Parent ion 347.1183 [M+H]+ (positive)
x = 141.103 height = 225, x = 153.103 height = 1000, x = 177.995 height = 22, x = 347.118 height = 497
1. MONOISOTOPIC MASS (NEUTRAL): 346.1100
2. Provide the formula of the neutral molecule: C16H18N4O3S
3. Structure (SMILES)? CCc1nn(C)c(OC)c1CNC(=O)c1cnc(-c2ccco2)s1
4. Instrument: Bruker timsTOF Pro 2
5. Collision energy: 20 eV
6. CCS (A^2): 186.3
